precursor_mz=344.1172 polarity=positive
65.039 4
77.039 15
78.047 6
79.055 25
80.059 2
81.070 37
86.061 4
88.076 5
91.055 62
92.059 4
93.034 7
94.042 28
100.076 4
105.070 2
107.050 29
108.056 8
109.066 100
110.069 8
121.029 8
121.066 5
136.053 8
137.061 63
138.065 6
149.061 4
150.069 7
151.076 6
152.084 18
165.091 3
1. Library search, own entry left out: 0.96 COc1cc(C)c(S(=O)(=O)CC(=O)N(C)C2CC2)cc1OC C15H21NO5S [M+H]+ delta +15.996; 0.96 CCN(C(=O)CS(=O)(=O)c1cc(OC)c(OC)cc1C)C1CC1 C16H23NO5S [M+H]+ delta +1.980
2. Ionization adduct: [M+H]+
3. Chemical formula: C15H21NO6S
4. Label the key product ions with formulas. 137.061 C8H9O2+, 109.066 C7H9O+, 107.050 C7H7O+, 94.042 C6H6O+, 91.055 C7H7+
5. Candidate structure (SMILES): COc1cc(C)c(S(=O)(=O)CC(=O)N2CCOCC2)cc1OC
6. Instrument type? Bruker timsTOF Pro 2
7. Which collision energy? 60 eV
8. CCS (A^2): 178.1
